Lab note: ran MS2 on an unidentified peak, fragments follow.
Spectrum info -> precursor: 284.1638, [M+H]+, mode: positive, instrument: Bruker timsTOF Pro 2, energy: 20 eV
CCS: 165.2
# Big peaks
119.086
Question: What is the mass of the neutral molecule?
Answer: 283.1572
Question: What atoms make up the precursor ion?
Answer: C18H22NO2+
Question: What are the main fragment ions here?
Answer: 119.086 C9H11+
Question: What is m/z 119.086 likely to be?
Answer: C9H11+
Question: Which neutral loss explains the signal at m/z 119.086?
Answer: C9H11NO2
Question: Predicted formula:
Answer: C18H21NO2
Question: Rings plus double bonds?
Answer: 9
Question: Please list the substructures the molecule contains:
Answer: carboxylic acid; secondary amine; benzene ring
Question: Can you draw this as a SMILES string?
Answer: Cc1ccc(CNC(Cc2ccccc2)C(=O)O)c(C)c1
